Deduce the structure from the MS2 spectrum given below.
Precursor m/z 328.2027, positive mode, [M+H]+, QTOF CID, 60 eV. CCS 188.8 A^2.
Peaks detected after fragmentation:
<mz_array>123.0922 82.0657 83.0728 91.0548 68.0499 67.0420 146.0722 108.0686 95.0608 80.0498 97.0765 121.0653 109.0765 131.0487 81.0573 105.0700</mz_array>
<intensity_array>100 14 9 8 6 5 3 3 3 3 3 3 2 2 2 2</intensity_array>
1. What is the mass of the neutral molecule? 327.1947
2. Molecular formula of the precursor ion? C19H26N3O2+
3. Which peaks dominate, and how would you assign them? 123.0922 C7H11N2+; 83.0728 C5H9N+; 82.0657 C5H8N+
4. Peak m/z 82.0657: C5H8N+
5. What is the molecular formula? C19H25N3O2
6. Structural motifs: amide, methoxy, benzene ring, pyrrolidine, pyrazole
7. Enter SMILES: O=C(C(C)c1c(C)n[nH]c1C)N1CCC(c2ccccc2OC)C1
